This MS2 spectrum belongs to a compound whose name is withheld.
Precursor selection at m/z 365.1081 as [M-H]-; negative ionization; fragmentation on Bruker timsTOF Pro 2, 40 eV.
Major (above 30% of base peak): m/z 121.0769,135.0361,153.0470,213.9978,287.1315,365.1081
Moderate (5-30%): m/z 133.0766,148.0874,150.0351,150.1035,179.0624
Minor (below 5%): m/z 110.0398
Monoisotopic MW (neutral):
366.1162
Formula, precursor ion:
C16H18FN4O3S-
Assigned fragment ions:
153.0470 C7H6FN2O-; 135.0361 C7H4FN2-; 121.0769 C7H9N2-
Formula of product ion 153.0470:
C7H6FN2O-
Single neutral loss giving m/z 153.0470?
C9H12N2O2S
Deduce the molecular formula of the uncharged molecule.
C16H19FN4O3S
What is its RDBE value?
9
Annotated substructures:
amide, aniline nitrogen, sulfonamide, benzene ring, piperidine, pyrazole, aryl fluoride
Candidate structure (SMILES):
CS(=O)(=O)Nc1ccc(F)cc1C(=O)N1CCCC(c2ccn[nH]2)C1
